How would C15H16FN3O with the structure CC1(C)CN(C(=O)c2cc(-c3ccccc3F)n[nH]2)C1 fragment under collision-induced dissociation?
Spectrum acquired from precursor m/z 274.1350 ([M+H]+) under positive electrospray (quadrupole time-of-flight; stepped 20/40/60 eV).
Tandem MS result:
Abundant (30-100%) | 134.041, 189.047 [C10H6FN2O+], 274.136 [C15H17FN3O+]
Less abundant (5-30%) | 107.029, 133.045
Low abundance (0-5%) | 86.096 [C5H12N+], 113.039
CCS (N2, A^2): 162.6
